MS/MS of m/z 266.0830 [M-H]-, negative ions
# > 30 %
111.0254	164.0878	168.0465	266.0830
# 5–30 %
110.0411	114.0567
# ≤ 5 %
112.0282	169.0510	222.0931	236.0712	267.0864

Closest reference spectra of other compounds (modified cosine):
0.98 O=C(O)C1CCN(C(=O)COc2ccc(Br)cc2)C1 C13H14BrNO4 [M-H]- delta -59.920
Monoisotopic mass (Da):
267.0907
State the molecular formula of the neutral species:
C13H14FNO4
Can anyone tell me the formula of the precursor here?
C13H13FNO4-
What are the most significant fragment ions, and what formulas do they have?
222.0931 C12H13FNO2-, 168.0465 C8H7FNO2-, 164.0878 C10H11FN-, 114.0567 C5H8NO2-, 111.0254 C6H4FO-
In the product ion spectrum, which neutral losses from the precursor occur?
CO2 (carbon dioxide) to 222.0931
Q: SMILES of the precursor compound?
O=C(O)C1CCN(C(=O)COc2cccc(F)c2)C1
Instrument:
Bruker timsTOF Pro 2
Collision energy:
20 eV
Collision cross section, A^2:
172.5
